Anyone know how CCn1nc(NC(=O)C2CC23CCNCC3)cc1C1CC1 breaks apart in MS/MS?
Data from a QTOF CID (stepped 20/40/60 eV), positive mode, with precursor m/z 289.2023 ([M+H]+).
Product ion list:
- 289.203=100 <C16H25N4O+>
- 152.119=93 <C8H14N3+>
- 260.177=39 <C15H22N3O+>
- 124.088=23 <C6H10N3+>
- 138.092=16 <C8H12NO+>
- 178.098=12 <C9H12N3O+>
- 81.071=8 <C6H9+>
- 109.066=8 <C7H9O+>
- 164.119=8 <C9H14N3+>
- 96.056=5
- 79.055=4 <C6H7+>
- 150.067=4 <C7H8N3O+>
CCS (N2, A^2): 177.9
